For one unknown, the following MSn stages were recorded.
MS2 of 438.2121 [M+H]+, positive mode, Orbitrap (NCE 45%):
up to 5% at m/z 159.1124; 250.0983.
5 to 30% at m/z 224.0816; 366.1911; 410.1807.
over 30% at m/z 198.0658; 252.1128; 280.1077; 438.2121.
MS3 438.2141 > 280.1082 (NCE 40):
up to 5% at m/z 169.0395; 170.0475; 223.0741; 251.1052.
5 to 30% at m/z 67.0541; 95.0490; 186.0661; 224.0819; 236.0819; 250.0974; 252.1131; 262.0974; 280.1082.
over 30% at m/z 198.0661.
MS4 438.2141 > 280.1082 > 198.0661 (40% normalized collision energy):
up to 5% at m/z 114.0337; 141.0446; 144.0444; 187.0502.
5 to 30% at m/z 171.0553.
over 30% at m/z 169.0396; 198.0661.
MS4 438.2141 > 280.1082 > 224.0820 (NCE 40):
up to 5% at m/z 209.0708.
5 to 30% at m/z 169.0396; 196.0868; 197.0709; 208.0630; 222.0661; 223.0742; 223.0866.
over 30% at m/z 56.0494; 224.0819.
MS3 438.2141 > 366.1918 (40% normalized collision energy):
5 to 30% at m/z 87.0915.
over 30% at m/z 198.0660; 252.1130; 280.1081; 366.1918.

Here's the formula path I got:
C23H28N5O4+ -(C7H14N2O2)-> C16H14N3O2+ -(C5H6O)-> C11H8N3O+
C23H28N5O4+ -(C7H14N2O2)-> C16H14N3O2+ -(C3H4O)-> C13H10N3O+
C23H28N5O4+ -(C3H4O2)-> C20H24N5O2+
Write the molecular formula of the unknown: C23H27N5O4
Translate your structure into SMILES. CCOC(=O)N1CCN(C(=O)C2CCN(c3ncnc4c3oc3ccccc34)CC2)CC1
